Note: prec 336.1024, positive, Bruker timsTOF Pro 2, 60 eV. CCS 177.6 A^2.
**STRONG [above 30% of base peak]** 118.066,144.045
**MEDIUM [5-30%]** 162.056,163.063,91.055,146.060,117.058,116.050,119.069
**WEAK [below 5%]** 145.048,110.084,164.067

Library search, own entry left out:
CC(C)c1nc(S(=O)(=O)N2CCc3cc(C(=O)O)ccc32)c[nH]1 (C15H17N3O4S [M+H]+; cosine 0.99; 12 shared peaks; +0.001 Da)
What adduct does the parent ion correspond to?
[M+H]+
Formula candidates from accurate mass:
C7H17Cl2F2N9 (-0.2 ppm), C15H17N3O4S (+3.4 ppm), C13H20ClFN3O2P (-4.3 ppm); 79 CHNOPSFCl formulas within 10 ppm
What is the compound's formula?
C15H17N3O4S
Main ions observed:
163.063 C9H9NO2+, 162.056 C9H8NO2+, 144.045 C9H6NO+, 118.066 C8H8N+, 91.055 C7H7+
Characteristic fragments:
91.055 = benzyl/tropylium
Can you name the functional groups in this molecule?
carboxylic acid, aniline nitrogen, sulfonamide, benzene ring, imidazole
Proposed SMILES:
CCn1cc(S(=O)(=O)N2CCc3cc(C(=O)O)ccc32)nc1C
